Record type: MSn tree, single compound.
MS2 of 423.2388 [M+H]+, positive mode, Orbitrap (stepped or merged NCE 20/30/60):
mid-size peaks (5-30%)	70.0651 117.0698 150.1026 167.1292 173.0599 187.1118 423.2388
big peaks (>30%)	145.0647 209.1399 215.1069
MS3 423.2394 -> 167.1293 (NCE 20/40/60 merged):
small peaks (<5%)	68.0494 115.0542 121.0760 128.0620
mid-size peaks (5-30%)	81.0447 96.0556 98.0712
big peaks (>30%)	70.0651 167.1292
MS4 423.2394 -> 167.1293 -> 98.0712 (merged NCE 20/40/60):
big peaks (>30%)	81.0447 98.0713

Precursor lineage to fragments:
C24H31N4O3+ -(C16H16O3)-> C8H15N4+ -(C4H7N)-> C4H8N3+
formula	C24H30N4O3
smiles	CC(=O)Nc1cn[nH]c1C1CCCN(C(=O)Cc2coc3cc(C)c(C(C)C)cc23)C1
